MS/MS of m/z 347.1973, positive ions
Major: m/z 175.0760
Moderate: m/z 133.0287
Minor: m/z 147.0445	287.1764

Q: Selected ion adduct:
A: [M+H]+
Q: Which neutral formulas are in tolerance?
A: C19H26N2O4 (+2.2 ppm), C13H28F2N2O6 (-4.4 ppm), C10H25F3N8S (+7.3 ppm), C17H25F3N2O2 (+9.3 ppm); 39 CHNOPSFCl formulas within 10 ppm
Q: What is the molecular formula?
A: C19H26N2O4
Q: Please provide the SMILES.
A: CC(CC(=O)O)N1CCN(C(=O)c2cccc3c2OCC3(C)C)CC1
Q: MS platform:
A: Bruker timsTOF Pro 2
Q: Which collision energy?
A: 40 eV
Q: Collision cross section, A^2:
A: 188.6
